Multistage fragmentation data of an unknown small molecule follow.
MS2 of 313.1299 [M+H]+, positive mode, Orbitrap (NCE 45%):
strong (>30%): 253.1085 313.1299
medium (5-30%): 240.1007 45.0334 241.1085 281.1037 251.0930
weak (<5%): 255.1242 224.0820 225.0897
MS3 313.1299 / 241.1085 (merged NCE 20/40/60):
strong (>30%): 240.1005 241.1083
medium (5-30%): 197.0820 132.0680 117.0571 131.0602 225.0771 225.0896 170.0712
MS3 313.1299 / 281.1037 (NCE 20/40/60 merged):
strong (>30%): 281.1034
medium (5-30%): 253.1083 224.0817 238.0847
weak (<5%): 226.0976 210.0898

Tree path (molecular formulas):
C16H17N4O3+, minus C3H4O2 gives C13H13N4O+
C16H17N4O3+, minus CH4O gives C15H13N4O2+
Formula	C16H16N4O3
Smiles	COCC(=O)Nc1ccc(-c2cn3nc(OC)ccc3n2)cc1
